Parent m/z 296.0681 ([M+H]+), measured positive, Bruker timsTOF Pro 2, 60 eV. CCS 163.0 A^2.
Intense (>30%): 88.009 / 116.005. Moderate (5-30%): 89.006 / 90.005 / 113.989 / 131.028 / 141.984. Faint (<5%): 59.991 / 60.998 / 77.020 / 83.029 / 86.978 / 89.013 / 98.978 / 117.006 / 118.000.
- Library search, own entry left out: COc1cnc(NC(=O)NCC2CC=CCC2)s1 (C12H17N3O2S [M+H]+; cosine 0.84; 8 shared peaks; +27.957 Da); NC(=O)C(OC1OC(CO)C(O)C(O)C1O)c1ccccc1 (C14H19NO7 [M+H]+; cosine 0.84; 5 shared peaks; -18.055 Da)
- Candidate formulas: C10H12F3N3O2S (+2.0 ppm), C7H14ClN7O2S (-3.4 ppm), C10H15FNO6P (-4.3 ppm), C8H16ClF2NO6 (-8.8 ppm); 49 CHNOPSFCl formulas within 10 ppm
- Suggest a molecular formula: C10H12F3N3O2S
- State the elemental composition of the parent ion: C10H13F3N3O2S+
- Which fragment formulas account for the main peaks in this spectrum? 141.984 C4H2N2O2S+, 88.009 C2H4N2S+, 83.029 C5H4F+, 77.020 C3H3F2+
- The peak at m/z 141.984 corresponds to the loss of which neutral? C6H11F3N
- Predicted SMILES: COc1cnc(NC(=O)NCC2CC2C(F)(F)F)s1
